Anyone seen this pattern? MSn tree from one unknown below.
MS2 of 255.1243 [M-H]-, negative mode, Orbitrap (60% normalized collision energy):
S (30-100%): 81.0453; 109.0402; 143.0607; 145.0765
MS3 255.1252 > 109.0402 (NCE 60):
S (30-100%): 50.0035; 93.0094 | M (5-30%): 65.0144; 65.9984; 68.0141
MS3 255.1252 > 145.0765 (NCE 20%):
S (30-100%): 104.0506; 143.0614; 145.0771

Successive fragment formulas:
C14H15N4O- -(C9H10N2)-> C5H5N2O-
C14H15N4O- -(C5H6N2O)-> C9H9N2-
Formula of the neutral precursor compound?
C14H16N4O
What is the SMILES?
Cc1[nH]ncc1C(=O)N1CCCC1c1cccnc1
